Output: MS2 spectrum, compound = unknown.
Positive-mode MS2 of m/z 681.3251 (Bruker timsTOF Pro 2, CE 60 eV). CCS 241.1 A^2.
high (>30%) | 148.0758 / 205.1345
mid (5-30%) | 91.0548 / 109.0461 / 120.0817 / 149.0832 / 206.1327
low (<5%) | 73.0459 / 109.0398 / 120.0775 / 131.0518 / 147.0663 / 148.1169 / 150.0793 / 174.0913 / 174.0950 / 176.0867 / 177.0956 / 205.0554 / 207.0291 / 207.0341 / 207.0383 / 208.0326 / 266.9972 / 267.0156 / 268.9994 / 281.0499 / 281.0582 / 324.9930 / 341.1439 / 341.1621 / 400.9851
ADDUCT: [2M+H]+
NEUTRAL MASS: 340.1587
FRAGMENTS: 174.0913 C11H12NO+, 148.0758 C9H10NO+, 91.0548 C7H7+
DIAGNOSTIC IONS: 91.0548 = benzyl/tropylium
FORMULA: C20H21FN2O2
RDBE: 11
GROUPS: amide; benzene ring; aryl fluoride
SMILES: CNC(=O)c1ccc(CN(C(=O)Cc2ccccc2F)C2CC2)cc1
